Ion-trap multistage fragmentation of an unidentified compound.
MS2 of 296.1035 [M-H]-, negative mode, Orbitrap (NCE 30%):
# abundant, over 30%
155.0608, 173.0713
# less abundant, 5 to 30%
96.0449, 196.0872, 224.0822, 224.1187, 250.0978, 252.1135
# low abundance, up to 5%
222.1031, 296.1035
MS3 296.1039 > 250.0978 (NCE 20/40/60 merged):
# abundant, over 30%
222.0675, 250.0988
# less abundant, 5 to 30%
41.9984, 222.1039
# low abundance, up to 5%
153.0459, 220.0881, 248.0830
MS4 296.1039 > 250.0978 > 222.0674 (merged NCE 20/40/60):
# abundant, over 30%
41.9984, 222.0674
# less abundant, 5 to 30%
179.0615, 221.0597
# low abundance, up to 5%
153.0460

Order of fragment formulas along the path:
C16H14N3O3- -(CH2O2)-> C15H12N3O- -(C2H4)-> C13H8N3O-
FORMULA: C16H15N3O3
SMILES: O=C(O)C1CCCN1C(=O)c1ccc(-c2cncnc2)cc1
